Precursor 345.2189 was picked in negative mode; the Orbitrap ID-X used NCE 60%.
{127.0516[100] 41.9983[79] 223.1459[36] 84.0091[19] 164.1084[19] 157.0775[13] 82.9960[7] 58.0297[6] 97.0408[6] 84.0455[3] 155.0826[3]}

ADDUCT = [M-H]-
FORMULA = C20H30N2O3
FRAGMENTS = 223.1459 C12H19N2O2-; 164.1084 C10H14NO-; 127.0516 C5H7N2O2-; 97.0408 C4H5N2O-; 84.0455 C4H6NO-; 84.0091 C3H2NO2-; 58.0297 C2H4NO-; 41.9983 CNO-
RDBE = 7
SMILES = O=C(NC1COCC1NC(=O)C1CCC=CCC1)C1CCC=CCC1
